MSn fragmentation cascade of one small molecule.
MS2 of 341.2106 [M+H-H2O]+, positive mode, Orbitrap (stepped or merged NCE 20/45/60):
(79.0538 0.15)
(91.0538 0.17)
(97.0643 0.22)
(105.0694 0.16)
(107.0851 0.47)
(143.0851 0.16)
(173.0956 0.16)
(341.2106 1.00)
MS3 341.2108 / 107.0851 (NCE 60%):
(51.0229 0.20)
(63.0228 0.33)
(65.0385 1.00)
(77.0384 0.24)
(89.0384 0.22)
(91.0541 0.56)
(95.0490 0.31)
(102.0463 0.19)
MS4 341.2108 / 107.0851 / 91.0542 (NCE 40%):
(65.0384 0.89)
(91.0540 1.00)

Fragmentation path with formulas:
C22H29O3+, minus C14H18O3 gives C8H11+, minus CH4 gives C7H7+
1. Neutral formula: C22H30O4
2. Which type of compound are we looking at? Lipids and lipid-like molecules > Steroids and steroid derivatives > Androstane steroids
3. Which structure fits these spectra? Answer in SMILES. C12(C)CCC3C(C=CC4=CC(=O)CCC43C)C1CCC2(O)CCC(=O)O
4. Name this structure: Canrenoic acid
